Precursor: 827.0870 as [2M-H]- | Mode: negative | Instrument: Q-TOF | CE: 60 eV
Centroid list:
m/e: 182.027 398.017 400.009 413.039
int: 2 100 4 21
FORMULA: C17H19ClN2O4S2
GROUPS: amide, sulfonamide, benzene ring, aryl chloride
SMILES: CC(c1ccc(S(C)=O)cc1)N(C)C(=O)c1ccc(S(N)(=O)=O)cc1Cl
NAME: 2-chloro-N-[1-(4-methanesulfinylphenyl)ethyl]-N-methyl-4-sulfamoylbenzamide
